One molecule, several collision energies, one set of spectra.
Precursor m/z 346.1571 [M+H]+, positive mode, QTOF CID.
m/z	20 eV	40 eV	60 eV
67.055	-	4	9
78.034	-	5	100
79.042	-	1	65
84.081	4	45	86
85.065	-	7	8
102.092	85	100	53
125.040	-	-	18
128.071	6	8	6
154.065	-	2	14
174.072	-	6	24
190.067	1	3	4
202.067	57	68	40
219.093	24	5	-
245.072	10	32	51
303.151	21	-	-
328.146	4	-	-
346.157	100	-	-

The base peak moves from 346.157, C18H21FN3O3+, at the lowest energy to 78.034, C5H4N+, at the highest.
Q: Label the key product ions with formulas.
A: 245.072 C13H10FN2O2+; 219.093 C12H12FN2O+; 202.067 C12H9FNO+; 174.072 C11H9FN+; 154.065 C11H8N+; 125.040 C7H6FO+; 102.092 C5H12NO+; 84.081 C5H10N+
Q: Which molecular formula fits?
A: C18H20FN3O3
Q: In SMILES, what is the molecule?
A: c1(F)cc(CNC(=O)N2CCCC2CO)ccc1Oc1cccnc1
